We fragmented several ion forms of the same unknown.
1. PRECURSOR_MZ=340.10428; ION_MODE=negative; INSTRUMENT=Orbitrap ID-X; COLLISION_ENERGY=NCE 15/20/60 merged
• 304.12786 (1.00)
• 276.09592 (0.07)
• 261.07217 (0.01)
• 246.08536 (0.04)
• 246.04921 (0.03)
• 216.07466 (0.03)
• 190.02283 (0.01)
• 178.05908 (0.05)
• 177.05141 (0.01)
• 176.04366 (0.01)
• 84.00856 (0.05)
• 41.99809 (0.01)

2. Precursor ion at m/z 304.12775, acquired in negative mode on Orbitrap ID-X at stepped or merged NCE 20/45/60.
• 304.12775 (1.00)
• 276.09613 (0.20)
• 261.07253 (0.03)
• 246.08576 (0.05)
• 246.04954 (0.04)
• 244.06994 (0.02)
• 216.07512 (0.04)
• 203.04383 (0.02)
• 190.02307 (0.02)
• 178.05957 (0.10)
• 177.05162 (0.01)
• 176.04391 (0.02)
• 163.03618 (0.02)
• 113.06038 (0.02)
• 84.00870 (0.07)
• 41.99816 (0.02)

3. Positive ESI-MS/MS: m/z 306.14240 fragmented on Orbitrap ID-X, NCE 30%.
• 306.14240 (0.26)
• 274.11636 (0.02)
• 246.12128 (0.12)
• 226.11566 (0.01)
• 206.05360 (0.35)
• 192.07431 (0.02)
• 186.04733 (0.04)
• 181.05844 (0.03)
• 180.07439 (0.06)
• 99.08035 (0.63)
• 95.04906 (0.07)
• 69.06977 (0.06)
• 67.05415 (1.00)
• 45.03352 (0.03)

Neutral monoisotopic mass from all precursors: 305.1349 from 340.10428 as [M+Cl]-, 305.1350 from 304.12775 as [M-H]-, 305.1351 from 306.14240 as [M+H]+.
1. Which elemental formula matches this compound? C13H18F3N3O2
2. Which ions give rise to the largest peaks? from the [M+Cl]- precursor, 304.12786 C13H17F3N3O2-, 276.09592 C11H13F3N3O2-, 178.05908 C6H7F3N3-
3. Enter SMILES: COCC1(C(=O)Nc2c(C)c(C(F)(F)F)nn2C)CCC1
